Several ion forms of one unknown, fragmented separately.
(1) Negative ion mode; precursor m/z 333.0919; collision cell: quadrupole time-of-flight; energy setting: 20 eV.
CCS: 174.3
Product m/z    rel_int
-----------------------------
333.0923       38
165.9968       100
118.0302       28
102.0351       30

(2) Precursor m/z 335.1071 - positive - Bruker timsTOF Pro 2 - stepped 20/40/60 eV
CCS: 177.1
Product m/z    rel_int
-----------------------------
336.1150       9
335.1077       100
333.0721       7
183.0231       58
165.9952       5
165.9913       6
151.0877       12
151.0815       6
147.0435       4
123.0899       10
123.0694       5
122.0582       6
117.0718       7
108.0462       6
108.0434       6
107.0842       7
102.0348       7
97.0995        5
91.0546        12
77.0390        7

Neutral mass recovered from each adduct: 334.0992 from 333.0919 as [M-H]-; 334.0998 from 335.1071 as [M+H]+.
- Identify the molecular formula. C16H18N2O4S
- Label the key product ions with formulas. from the [M+H]+ precursor, 108.0434 C6H6NO+; 107.0842 C8H11+; 102.0348 C7H4N+; 91.0546 C7H7+; 77.0390 C6H5+
- 2D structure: N#Cc1ccccc1S(=O)(=O)N1C(C(=O)O)CC2CCCCC21
